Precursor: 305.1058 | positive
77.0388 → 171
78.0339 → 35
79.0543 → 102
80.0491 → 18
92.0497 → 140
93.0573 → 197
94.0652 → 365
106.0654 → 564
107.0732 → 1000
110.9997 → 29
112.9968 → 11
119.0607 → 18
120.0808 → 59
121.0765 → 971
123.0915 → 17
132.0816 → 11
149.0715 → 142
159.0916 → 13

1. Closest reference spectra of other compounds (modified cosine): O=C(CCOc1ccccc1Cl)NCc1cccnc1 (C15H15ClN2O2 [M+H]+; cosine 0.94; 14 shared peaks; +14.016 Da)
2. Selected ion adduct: [M+H]+
3. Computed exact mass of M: 304.0979
4. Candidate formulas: C7H19ClFN6O2P (+1.8 ppm), C16H17ClN2O2 (+2.2 ppm), C8H21ClN4O4S (+4.3 ppm), C10H12N10S (+6.0 ppm), C11H17ClF4N2O (+6.5 ppm); 54 CHNOPSFCl formulas within 10 ppm
5. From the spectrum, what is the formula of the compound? C16H17ClN2O2
6. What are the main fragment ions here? 121.0765 C7H9N2+, 107.0732 C7H9N+, 106.0654 C7H8N+, 94.0652 C6H8N+, 93.0573 C6H7N+
7. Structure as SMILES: Cc1ccc(CNC(=O)CCOc2ccc(Cl)cc2)cn1
8. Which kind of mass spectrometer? Bruker timsTOF Pro 2
9. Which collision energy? 60 eV
10. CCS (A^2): 160.4
